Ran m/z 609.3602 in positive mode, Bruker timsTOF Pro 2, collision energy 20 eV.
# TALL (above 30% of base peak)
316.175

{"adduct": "[2M+Na]+", "neutral_mass": "293.1852", "formula": "C14H23N5O2", "fragments": "316.175 C14H23N5NaO2+"}
